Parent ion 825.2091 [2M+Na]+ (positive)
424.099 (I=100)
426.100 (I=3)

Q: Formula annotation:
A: C21H20FNO4S
Q: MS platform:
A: Bruker timsTOF Pro 2
Q: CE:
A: 40 eV
Q: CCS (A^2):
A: 270.0
